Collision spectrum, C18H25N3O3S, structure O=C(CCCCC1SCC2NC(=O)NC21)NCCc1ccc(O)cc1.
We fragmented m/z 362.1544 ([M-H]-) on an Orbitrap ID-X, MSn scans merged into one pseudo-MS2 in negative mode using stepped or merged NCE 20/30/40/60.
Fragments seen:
# mass/charge	I(rel)	ion
41.998	29	CNO-
110.061	7	C6H8NO-
230.118	22	C14H16NO2-
285.160	19	C17H21N2O2-
287.139	9	C16H19N2O3-
316.165	36	C17H22N3O3-
328.165	30	C18H22N3O3-
362.153	100	C18H24N3O3S-
